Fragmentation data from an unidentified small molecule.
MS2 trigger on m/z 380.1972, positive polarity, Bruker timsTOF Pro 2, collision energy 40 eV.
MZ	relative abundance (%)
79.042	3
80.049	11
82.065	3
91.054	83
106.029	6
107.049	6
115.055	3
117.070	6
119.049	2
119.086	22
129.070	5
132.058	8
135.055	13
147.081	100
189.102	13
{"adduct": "[M+H]+", "neutral_mass": "379.1896", "fragments": "189.102 C11H13N2O+, 147.081 C10H11O+, 135.055 C7H7N2O+, 119.086 C9H11+, 117.070 C9H9+, 106.029 C6H4NO+, 91.054 C7H7+, 80.049 C5H6N+", "formula": "C22H25N3O3", "smiles": "COc1ccccc1C1(C(=O)NC2CCN(C(=O)c3ccncc3)CC2)CC1"}
